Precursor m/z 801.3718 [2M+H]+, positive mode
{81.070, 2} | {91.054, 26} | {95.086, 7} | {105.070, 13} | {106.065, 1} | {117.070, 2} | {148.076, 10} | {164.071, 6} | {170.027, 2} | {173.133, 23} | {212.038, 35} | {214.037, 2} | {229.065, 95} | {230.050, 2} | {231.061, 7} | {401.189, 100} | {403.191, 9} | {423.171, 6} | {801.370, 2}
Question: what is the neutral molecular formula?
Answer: C22H28N2O3S
Question: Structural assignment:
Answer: CC(=O)NCc1ccc(S(=O)(=O)NCC2(c3ccccc3)CCCCC2)cc1
Question: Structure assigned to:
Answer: N-[(4-{[(1-phenylcyclohexyl)methyl]sulfamoyl}phenyl)methyl]acetamide
Question: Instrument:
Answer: Bruker timsTOF Pro 2
Question: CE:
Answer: 20/40/60 eV combined
Question: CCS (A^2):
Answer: 282.2
